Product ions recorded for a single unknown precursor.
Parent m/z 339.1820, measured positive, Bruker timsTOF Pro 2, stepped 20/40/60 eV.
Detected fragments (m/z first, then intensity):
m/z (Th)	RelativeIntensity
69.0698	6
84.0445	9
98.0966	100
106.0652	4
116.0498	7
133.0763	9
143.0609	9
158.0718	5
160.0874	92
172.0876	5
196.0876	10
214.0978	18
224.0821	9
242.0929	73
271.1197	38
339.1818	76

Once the [M+H]+ adduct is accounted for, M = 339.1820 - 1.0073 = 338.1747 Da.
A 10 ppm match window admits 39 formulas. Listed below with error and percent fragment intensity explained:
C12H22N10S -0.7 ppm, 93%
C10H24FN8O2P +1.0 ppm, 96%
C19H22N4O2 +1.3 ppm, 100%
C14H23ClN8 +3.9 ppm, 95%
Result: C19H22N4O2 explains the most MS/MS signal at +1.3 ppm, RDBE 11.
Key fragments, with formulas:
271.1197 C14H15N4O2+, loss of C5H8
242.0929 C13H12N3O2+, loss of C6H11N
214.0978 C12H12N3O+, loss of C7H11NO
196.0876 C12H10N3+, loss of C7H13NO2
160.0874 C9H10N3+, loss of C10H13NO2
98.0966 C6H12N+, loss of C13H11N3O2
84.0445 C4H6NO+, loss of C15H17N3O
Observed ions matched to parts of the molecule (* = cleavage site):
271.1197 *N1CC(C(=O)Nc2cccc(-c3ccn[nH]3)c2)CC1=O
242.0929 *C(=O)CC(*)C(=O)Nc1cccc(-c2ccn[nH]2)c1
160.0874 *Nc1cccc(-c2ccn[nH]2)c1
98.0966 *CN(*)C1CCCC1
Pretty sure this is O=C(Nc1cccc(-c2ccn[nH]2)c1)C1CC(=O)N(C2CCCC2)C1 - formula checks out as C19H22N4O2.
